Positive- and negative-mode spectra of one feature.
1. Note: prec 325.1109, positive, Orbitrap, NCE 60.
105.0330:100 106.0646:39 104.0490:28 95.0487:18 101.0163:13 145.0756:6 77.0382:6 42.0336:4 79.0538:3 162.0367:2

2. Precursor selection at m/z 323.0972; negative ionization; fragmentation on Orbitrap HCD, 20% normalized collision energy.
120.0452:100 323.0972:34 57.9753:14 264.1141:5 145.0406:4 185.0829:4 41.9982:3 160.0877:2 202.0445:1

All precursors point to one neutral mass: 324.1036 from 325.1109 as [M+H]+; 324.1045 from 323.0972 as [M-H]-.
Neutral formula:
C17H16N4OS
Can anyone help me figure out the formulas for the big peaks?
from the [M-H]- precursor, 120.0452 C7H6NO-, 57.9753 CNS-
Elucidated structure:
O=C(NC(=S)NC1=NN(c2ccccc2)CC1)c1ccccc1
